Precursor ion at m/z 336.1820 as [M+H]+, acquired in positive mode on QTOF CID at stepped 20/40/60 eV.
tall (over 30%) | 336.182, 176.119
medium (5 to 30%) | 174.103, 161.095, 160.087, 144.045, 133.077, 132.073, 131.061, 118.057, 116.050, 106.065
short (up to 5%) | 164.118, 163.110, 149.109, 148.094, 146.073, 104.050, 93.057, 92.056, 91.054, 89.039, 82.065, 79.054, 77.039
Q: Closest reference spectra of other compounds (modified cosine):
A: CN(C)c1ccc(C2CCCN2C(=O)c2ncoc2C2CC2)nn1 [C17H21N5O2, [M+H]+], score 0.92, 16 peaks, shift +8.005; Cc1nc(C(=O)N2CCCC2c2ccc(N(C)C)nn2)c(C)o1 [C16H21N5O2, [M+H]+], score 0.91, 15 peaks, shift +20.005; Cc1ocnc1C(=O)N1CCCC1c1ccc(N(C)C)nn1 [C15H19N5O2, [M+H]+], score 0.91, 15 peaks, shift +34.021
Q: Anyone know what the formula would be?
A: C19H21N5O
Q: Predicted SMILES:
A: Cc1cc(C#N)ccc1C(=O)N1CCCC1c1ccc(N(C)C)nn1
Q: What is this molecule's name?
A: 4-{2-[6-(dimethylamino)pyridazin-3-yl]pyrrolidine-1-carbonyl}-3-methylbenzonitrile
